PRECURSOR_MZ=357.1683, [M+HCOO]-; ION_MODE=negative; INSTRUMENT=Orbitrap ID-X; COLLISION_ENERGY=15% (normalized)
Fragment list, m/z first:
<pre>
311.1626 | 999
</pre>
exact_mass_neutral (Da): 312.1699
Top-ranked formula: C16H20N6O
Give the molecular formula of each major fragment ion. 311.1626 C16H19N6O-
Notes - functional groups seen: amide; pyrazole
Predicted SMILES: Cc1nn(C)c(C)c1-c1cc(C(=O)NCCn2cccc2)[nH]n1
